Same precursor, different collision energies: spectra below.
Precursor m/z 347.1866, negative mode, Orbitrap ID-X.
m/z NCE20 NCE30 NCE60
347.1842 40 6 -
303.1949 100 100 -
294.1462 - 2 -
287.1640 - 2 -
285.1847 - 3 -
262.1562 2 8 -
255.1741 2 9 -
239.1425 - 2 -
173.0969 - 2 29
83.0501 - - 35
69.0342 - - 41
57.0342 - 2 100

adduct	[M-H]-
fragments	173.0969 C12H13O-, 83.0501 C5H7O-, 69.0342 C4H5O-, 57.0342 C3H5O-
formula	C20H28O5
smiles	C=C1CCC2C(C)(CO)C(O)CCC2(C)C1CC(=O)C1=CCOC1=O
